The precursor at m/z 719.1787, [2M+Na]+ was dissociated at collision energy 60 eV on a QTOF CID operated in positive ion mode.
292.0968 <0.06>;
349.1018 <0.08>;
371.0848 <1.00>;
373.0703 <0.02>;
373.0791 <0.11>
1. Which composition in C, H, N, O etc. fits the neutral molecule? C17H17FN2O3S
